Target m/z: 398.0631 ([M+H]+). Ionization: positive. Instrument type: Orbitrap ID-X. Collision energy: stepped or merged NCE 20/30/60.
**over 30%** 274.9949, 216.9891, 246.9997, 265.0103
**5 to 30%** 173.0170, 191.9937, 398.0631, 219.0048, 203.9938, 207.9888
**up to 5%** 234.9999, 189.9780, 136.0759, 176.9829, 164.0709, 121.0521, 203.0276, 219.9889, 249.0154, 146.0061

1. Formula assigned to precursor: C19H16N3O3S2+
2. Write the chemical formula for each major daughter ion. 274.9949 C12H7N2O2S2+; 246.9997 C11H7N2OS2+; 234.9999 C10H7N2OS2+; 219.0048 C10H7N2S2+; 216.9891 C10H5N2S2+; 164.0709 C9H10NO2+; 136.0759 C8H10NO+; 121.0521 C7H7NO+
3. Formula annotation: C19H15N3O3S2
4. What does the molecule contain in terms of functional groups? amide, methoxy, benzene ring, thiophene, pyrimidine
5. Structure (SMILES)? COc1ccccc1NC(=O)Cn1cnc2scc(-c3cccs3)c2c1=O
